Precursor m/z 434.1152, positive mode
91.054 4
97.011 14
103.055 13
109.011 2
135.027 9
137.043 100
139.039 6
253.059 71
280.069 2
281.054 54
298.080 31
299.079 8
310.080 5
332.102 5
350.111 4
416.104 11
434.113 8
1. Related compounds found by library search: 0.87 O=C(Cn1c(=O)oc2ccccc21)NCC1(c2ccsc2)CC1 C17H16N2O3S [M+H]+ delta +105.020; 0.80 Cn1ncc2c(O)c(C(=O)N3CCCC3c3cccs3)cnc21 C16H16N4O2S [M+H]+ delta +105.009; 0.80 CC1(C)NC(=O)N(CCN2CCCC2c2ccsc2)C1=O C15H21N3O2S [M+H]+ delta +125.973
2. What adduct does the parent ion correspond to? [M+H]+
3. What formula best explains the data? C21H18F3N3O2S
4. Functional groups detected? amide, benzene ring, pyrrolidine, thiophene, trifluoromethyl
5. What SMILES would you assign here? Cc1cc(=O)c(C(=O)N2CCCC2c2cccs2)nn1-c1ccccc1C(F)(F)F
6. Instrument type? Bruker timsTOF Pro 2
7. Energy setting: 40 eV
8. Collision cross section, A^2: 184.9
